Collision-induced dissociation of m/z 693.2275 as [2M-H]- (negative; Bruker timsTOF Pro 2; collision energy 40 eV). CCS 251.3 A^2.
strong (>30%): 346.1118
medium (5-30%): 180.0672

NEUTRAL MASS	347.1169
FORMULA	C18H18FNO5
SMILES	COc1cc(OC)cc(C(=O)NC(CC(=O)O)c2ccc(F)cc2)c1
